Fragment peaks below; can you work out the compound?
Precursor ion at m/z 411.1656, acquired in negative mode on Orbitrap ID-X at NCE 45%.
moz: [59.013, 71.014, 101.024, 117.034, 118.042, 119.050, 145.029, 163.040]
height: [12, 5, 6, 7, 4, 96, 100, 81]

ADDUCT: [M-H]-
NEUTRAL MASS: 412.1733
PRECURSOR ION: C20H27O9-
FRAGMENTS: 163.040 C9H7O3-; 145.029 C9H5O2-; 119.050 C8H7O-; 117.034 C8H5O-; 59.013 C2H3O2-
DIAGNOSTIC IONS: 163.040 = coumarate, 59.013 = acetate or sugar cross-ring ion
FORMULA: C20H28O9
RDBE: 7
NP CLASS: Shikimates and Phenylpropanoids; Phenylpropanoids (C6-C3)
SMILES: CC(CC(C)OC1OC(CO)C(O)C(O)C1O)OC(=O)C=Cc1ccc(O)cc1
REPORTED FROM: Vaccinium myrtillus
